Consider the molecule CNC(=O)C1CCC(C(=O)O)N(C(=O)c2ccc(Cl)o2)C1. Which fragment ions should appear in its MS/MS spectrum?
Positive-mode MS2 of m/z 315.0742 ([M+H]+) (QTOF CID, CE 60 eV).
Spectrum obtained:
mass,RA,label
72.9836,7,C3H2Cl+
79.0537,2,C6H7+
80.0503,5,C5H6N+
81.0318,3,
81.0571,3,C5H7N+
92.0579,3,
96.0802,2,C6H10N+
100.9810,3,C4H2ClO+
108.0439,3,C6H6NO+
108.0683,2,C6H8N2+
110.0604,6,C6H8NO+
112.0770,2,C6H10NO+
124.0763,5,C7H10NO+
128.9741,100,C5H2ClO2+
146.0605,2,
Ion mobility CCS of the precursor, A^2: 241.9
